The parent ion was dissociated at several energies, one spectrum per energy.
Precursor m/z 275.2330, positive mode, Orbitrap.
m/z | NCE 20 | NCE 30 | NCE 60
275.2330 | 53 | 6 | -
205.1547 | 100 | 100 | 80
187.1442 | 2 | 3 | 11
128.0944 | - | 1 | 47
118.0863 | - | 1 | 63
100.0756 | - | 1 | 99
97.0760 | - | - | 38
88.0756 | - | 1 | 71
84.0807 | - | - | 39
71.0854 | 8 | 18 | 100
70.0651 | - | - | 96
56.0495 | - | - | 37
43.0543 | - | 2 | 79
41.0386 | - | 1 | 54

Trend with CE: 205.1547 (C9H21N2O3+) dominant early, 71.0854 (C5H11+) dominant late.
Question: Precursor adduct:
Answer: [M+H]+
Question: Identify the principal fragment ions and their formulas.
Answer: 205.1547 C9H21N2O3+; 187.1442 C9H19N2O2+; 128.0944 C6H12N2O+; 118.0863 C5H12NO2+; 100.0756 C5H10NO+; 97.0760 C5H9N2+; 88.0756 C4H10NO+; 84.0807 C5H10N+
Question: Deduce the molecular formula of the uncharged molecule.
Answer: C14H30N2O3
Question: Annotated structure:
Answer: CCC(C)(C)OCC(O)CN1CCN(CCO)CC1
